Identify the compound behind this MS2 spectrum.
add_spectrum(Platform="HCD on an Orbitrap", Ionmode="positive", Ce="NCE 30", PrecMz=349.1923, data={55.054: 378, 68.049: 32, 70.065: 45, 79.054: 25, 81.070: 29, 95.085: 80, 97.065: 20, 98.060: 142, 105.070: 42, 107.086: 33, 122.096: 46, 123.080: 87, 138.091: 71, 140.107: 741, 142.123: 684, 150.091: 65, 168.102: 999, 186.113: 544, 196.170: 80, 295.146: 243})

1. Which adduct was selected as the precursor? [M+H]+
2. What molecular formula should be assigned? C19H25FN2O3
3. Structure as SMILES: O=C(Nc1cc(F)ccc1OCC1CC1)N1CCC(C2CCOC2)C1
